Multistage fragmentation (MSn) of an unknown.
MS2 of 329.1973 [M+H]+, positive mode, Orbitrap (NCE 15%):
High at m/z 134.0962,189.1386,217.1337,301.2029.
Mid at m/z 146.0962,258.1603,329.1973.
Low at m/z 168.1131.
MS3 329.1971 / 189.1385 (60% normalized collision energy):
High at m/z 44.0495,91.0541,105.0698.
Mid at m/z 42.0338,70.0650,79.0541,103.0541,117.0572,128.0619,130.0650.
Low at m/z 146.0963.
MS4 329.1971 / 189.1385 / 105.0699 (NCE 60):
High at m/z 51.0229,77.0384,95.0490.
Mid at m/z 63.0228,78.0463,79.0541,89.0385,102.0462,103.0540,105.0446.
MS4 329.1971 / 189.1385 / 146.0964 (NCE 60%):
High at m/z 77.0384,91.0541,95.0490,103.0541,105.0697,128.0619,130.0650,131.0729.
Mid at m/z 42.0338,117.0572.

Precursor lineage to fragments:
C18H25N4O2+, minus C6H8N2O2 gives C12H17N2+, minus C4H8N2 gives C8H9+
C18H25N4O2+, minus C6H8N2O2 gives C12H17N2+, minus C2H5N gives C10H12N+
- Best-fit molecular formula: C18H24N4O2
- Structure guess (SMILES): CC(C)c1noc(CN2CCCNC(=O)C2Cc2ccccc2)n1
